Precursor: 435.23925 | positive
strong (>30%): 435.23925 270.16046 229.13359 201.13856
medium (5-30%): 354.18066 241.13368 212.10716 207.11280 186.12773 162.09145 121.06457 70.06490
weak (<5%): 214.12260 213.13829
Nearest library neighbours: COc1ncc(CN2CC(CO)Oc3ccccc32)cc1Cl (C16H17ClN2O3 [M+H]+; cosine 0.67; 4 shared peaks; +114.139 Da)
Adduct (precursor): [M+H]+
Possible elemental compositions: C25H30N4O3 (+0.4 ppm), C18H36ClN6O2P (-1.4 ppm), C22H31FN4O4 (-2.2 ppm), C16H35N8O2PS (-5.0 ppm); 55 CHNOPSFCl formulas within 5 ppm
Deduce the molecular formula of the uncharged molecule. C25H30N4O3
Formula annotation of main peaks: 270.16046 C16H20N3O+, 241.13368 C15H17N2O+, 229.13359 C14H17N2O+, 212.10716 C14H14NO+, 201.13856 C13H17N2+
Which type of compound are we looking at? Organic acids and derivatives / Carboxylic acids and derivatives
Annotation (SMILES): COc1cccc(CNC(=O)CN2CCC3(CC2)N=C(c2ccc(C)c(C)c2)C(=O)N3)c1
Instrument: Orbitrap ID-X
Which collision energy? 30% (normalized)
